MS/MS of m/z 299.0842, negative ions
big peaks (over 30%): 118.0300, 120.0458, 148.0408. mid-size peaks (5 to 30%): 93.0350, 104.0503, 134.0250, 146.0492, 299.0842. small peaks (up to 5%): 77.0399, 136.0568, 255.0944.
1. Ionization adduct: [M-H]-
2. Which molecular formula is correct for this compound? C16H13FN2O3
3. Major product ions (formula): 148.0408 C8H6NO2-, 136.0568 C8H7FN-, 134.0250 C7H4NO2-, 120.0458 C7H6NO-, 118.0300 C7H4NO-, 104.0503 C7H6N-
4. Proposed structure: O=C(Cn1c(=O)oc2ccccc21)NCc1ccc(F)cc1
5. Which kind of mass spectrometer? Bruker timsTOF Pro 2
6. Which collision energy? stepped 20/40/60 eV
7. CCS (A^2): 167.5
